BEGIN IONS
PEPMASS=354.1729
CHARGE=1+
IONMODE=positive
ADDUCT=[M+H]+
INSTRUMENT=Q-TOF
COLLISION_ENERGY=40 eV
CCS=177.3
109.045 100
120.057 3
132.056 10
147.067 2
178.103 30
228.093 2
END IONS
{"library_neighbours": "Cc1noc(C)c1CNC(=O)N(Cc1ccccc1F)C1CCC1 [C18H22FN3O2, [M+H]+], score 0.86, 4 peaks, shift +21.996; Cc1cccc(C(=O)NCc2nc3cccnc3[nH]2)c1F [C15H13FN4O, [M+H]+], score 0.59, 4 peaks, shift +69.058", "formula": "C19H20FN5O", "diagnostic_ions": "109.045 = fluorobenzyl", "groups": "amide; tertiary amine; benzene ring; pyridine; pyrrolidine; aryl fluoride", "smiles": "O=C(NCc1nnc2ccccn12)C1CCCN1Cc1ccc(F)cc1", "name": "1-[(4-fluorophenyl)methyl]-N-({[1,2,4]triazolo[4,3-a]pyridin-3-yl}methyl)pyrrolidine-2-carboxamide"}
